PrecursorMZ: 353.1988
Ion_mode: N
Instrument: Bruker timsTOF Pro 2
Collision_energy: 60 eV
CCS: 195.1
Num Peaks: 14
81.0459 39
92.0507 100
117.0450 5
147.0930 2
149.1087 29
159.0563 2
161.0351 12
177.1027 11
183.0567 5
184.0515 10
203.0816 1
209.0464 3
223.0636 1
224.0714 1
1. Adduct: [M-H]-
2. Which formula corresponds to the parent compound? C20H26N4O2
3. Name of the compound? 1-cyclopentyl-5-methyl-N-{2-[(propan-2-yl)carbamoyl]phenyl}-1H-pyrazole-4-carboxamide
4. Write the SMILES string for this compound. Cc1c(C(=O)Nc2ccccc2C(=O)NC(C)C)cnn1C1CCCC1
